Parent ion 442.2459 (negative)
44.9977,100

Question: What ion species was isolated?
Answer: [M+HCOO]-
Question: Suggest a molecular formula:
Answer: C22H31N5O2
Question: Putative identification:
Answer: 3-{1-[6-(ETHYLAMINO)PYRIMIDIN-4-YL]PIPERIDIN-4-YL}-N-[(4-METHOXYPHENYL)METHYL]PROPANAMIDE
Question: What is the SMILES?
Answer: CCNc1cc(N2CCC(CCC(=O)NCc3ccc(OC)cc3)CC2)ncn1
Question: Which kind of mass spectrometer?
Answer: Orbitrap ID-X
Question: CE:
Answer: NCE 15
